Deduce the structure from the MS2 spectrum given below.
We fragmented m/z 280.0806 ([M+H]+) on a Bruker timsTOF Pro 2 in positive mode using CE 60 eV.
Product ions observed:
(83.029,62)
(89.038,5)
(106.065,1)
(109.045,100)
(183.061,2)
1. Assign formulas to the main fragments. 109.045 C7H6F+; 89.038 C7H5+
2. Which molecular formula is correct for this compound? C14H14FNO2S
3. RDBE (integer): 8
4. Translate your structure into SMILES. CS(=O)(=O)c1cccc(NCc2cccc(F)c2)c1
